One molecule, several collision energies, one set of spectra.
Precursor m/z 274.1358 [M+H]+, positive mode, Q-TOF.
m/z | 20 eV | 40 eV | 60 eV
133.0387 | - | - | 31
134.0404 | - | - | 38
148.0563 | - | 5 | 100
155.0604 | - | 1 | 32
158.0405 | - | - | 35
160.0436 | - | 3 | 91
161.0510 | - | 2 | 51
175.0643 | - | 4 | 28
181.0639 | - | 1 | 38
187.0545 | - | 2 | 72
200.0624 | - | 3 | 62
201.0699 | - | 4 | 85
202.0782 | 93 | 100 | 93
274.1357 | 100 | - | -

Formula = C15H16FN3O
Smiles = Cc1cc(F)cc2c(NC(C)CCO)c(C#N)cnc12
